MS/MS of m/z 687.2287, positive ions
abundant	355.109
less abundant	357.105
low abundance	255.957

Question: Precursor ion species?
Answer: [2M+Na]+
Question: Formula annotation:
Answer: C17H20N2O3S
Question: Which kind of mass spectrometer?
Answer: Bruker timsTOF Pro 2
Question: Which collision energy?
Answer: 60 eV
Question: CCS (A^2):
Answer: 235.7
